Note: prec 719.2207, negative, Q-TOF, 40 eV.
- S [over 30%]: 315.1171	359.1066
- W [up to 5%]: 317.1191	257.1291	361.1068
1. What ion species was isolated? [2M-H]-
2. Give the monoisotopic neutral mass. 360.1144
3. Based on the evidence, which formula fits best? C18H20N2O4S
4. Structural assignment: O=C(O)c1csc(-c2cccc(CNC(=O)C3(O)CCCCC3)c2)n1
